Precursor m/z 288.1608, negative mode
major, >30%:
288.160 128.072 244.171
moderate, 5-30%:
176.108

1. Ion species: [M-H]-
2. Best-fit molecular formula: C17H23NO3
3. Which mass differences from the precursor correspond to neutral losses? CO2 (carbon dioxide) to 244.171
4. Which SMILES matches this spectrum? Cc1cc(C)cc(CCC(=O)N2CCCC(C(=O)O)C2)c1
5. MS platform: Bruker timsTOF Pro 2
6. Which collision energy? 20 eV
7. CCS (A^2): 184.3
